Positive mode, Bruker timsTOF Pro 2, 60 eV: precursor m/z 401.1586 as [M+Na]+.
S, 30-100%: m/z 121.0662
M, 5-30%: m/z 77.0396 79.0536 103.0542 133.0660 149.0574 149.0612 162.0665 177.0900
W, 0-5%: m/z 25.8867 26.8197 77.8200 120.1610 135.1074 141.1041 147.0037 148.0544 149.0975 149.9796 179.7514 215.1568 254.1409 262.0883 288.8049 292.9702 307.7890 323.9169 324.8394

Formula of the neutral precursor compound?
C21H22N4O3
What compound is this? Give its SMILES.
CCOc1ccc2c(c1)C(NC(=O)c1cn(-c3ccc(C)cc3)nn1)CCO2
